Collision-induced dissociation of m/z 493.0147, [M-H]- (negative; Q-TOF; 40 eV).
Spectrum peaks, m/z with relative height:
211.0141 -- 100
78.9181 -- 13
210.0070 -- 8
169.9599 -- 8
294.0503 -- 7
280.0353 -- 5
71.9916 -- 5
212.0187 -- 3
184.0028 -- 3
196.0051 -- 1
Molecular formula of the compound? C20H17BrF2N4O2S. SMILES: CN(CC(=O)Nc1nc(-c2ccc(F)c(F)c2)cs1)CC(=O)Nc1ccccc1Br.
